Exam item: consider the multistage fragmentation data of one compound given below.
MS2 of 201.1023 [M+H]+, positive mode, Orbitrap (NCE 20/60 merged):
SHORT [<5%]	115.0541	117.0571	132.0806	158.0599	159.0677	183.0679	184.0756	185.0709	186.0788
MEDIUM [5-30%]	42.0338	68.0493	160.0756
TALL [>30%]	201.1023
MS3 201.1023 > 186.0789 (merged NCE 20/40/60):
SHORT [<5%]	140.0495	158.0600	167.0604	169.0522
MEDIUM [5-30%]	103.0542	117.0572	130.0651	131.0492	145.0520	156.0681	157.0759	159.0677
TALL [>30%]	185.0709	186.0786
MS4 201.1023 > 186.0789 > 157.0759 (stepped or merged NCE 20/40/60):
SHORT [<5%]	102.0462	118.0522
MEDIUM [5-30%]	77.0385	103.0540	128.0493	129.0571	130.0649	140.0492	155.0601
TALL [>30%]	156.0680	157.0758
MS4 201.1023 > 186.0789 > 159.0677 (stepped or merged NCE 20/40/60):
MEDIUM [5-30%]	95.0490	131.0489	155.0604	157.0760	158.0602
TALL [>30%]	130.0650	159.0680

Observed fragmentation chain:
C12H13N2O+ -(CH3)-> C11H10N2O+ -(CHO)-> C10H9N2+
C12H13N2O+ -(CH3)-> C11H10N2O+ -(CHN)-> C10H9NO+
Formula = C12H12N2O
Class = Alkaloids and derivatives > Harmala alkaloids
Np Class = Alkaloids; Tryptophan alkaloids
Smiles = CC1=NCCc2c1[nH]c1cc(O)ccc21
Name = harmalol
Main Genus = Peganum
